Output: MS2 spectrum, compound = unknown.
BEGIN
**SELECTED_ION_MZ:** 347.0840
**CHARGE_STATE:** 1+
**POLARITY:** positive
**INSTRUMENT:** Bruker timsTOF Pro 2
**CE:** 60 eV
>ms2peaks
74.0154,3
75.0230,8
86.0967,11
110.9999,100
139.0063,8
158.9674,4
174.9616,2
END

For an [M+H]+ ion, the uncharged species has mass 347.0840 - 1.0073 = 346.0767 Da.
Mass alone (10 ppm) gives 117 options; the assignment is C14H19ClN2O4S, error +3.8 ppm, RDBE 6.
Fragment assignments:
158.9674 C6H4ClOS+, loss of C8H16N2O3
110.9999 C6H4Cl+, loss of C8H16N2O4S
86.0967 C5H12N+, loss of C9H8ClNO4S
75.0230 C6H3+, loss of C8H17ClN2O4S
74.0154 C6H2+, loss of C8H18ClN2O4S
Spectrum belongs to 2-(4-chlorobenzenesulfonamido)-N-[(1S)-2,2-dimethylcyclopropyl]-3-hydroxypropanamide (C14H19ClN2O4S); structure given as CC1(C)CC1NC(=O)C(CO)NS(=O)(=O)c1ccc(Cl)cc1.
